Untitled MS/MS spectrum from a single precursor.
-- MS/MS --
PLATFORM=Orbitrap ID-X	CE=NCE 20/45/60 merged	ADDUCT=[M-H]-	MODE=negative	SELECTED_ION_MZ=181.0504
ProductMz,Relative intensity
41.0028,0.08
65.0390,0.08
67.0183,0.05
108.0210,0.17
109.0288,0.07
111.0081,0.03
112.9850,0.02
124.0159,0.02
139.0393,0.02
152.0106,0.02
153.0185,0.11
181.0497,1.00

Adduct [M-H]- -> M = 181.0504 + 1.0073 = 182.0577 Da
3 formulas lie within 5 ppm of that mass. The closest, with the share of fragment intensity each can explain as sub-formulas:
C7H12F2OS -0.1 ppm, 61%
C9H10O4 -1.3 ppm, 97%
C4H11ClN4O2 +3.4 ppm, 12%
The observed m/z 108.0210 matches C6H4O2-, which is contained in C9H10O4 and absent from C7H12F2OS.
Most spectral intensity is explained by C9H10O4; it sits at -1.3 ppm with RDBE 5.
Subformula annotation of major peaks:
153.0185 C7H5O4-, loss of ethylene (C2H4)
109.0288 C6H5O2-, loss of C3H4O2
108.0210 C6H4O2-, loss of C3H5O2
65.0390 C5H5-, loss of C4H4O4
41.0028 C2HO-, loss of C7H8O3
Fragment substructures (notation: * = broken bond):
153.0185 *OC(=O)c1cc(O)cc(O)c1
109.0288 *c1cc(O)cc(O)c1
108.0210 *c1cc(O)cc(O)c1
The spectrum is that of Ethyl 3,5-dihydroxybenzoate, C9H10O4, SMILES CCOC(=O)c1cc(O)cc(O)c1.
What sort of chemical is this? Benzenoids > Benzene and substituted derivatives
